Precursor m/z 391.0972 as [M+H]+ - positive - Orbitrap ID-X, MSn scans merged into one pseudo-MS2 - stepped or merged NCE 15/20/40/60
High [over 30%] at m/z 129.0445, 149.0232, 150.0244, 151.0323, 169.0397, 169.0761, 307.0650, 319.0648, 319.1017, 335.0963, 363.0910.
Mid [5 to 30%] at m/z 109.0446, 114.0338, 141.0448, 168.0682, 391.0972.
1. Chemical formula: C19H14N6O2S
2. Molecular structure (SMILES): CCOC(=O)c1nnn2c1nc(Sc1nc3ccccc3[nH]1)c1ccccc12
